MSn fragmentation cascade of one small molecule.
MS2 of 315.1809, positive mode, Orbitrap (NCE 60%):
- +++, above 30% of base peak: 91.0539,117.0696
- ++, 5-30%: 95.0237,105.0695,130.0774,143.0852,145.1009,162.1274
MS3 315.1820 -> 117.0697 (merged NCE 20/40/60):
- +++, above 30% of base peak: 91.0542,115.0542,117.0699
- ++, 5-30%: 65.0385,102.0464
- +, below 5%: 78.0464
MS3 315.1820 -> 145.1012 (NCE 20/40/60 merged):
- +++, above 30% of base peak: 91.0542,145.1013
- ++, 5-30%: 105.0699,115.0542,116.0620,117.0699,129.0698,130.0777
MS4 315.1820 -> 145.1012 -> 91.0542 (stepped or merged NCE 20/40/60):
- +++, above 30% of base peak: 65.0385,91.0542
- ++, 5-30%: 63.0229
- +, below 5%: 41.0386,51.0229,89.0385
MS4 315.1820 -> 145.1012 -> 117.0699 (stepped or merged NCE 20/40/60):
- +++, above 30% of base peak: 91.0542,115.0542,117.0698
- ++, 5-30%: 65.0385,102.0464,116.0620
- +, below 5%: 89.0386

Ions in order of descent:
C17H23N4O2+ -(C8H14N4O2)-> C9H9+
C17H23N4O2+ -(C6H10N4O2)-> C11H13+ -(C4H6)-> C7H7+
C17H23N4O2+ -(C6H10N4O2)-> C11H13+ -(C2H4)-> C9H9+
Ionized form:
[M+H]+
Top-ranked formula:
C17H22N4O2
Write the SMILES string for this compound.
C1CC(Cc2ccccc2)CN1C(=O)Nc1cn(C)nc1OC
